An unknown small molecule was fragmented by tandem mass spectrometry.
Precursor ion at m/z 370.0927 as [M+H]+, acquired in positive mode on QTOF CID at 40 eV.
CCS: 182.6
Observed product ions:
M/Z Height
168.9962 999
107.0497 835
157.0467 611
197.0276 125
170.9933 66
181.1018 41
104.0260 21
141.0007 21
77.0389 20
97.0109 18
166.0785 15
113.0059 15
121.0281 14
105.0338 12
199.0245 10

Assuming [M+H]+, subtracting the adduct gives 370.0927 - 1.0073 = 369.0854 Da for the neutral.
Formula: C17H17F2NO4S, +2.1 ppm, RDBE 9 (one of 126 candidates at 10 ppm).
Product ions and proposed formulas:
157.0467 C8H7F2O+, loss of C9H11NO3S
107.0497 C7H7O+, loss of C10H11F2NO3S; hydroxybenzyl
All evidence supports C17H17F2NO4S with the connectivity c1cc(CNC(=O)c2ccccc2S(=O)(=O)CC)ccc1OC(F)F.
